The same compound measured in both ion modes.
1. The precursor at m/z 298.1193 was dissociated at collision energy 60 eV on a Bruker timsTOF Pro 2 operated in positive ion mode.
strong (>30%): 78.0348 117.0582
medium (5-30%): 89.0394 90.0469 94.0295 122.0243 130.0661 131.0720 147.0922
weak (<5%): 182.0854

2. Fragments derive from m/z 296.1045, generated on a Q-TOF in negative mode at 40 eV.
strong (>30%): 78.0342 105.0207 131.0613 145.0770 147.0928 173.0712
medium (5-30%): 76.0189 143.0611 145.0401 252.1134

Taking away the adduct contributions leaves 297.1120 from 298.1193 as [M+H]+, 297.1118 from 296.1045 as [M-H]-.
FORMULA: C16H15N3O3
FRAGMENTS: from the [M+H]+ precursor, 130.0661 C9H8N+; 117.0582 C8H7N+; 94.0295 C5H4NO+; 90.0469 C7H6+; 78.0348 C5H4N+
NAME: 6-[(3-cyclopropyl-4-methylpyridin-2-yl)carbamoyl]pyridine-2-carboxylic acid
SMILES: c1ccc(C(=O)Nc2nccc(C)c2C2CC2)nc1C(=O)O
